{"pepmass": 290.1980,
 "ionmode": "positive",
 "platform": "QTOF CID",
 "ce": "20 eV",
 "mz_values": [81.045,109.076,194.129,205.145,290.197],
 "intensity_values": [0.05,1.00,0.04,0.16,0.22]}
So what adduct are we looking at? [M+H]+. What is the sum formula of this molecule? C15H23N5O. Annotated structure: CCn1cc(CNC2CCOC2c2cnn(C)c2C)cn1.
